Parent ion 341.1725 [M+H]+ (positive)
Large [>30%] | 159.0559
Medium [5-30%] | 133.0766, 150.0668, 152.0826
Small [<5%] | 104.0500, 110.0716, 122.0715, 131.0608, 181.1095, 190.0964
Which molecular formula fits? C17H20N6O2
Determine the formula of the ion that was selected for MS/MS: C17H21N6O2+
Fragment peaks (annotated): 159.0559 C9H7N2O+, 152.0826 C7H10N3O+, 150.0668 C7H8N3O+, 133.0766 C8H9N2+, 131.0608 C8H7N2+, 110.0716 C5H8N3+
Top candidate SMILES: Cc1ccc2ncc(C(=O)N(C)CC3OCCC3c3ncn[nH]3)n2c1
MS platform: Bruker timsTOF Pro 2
Energy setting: 40 eV
Collision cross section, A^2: 181.1
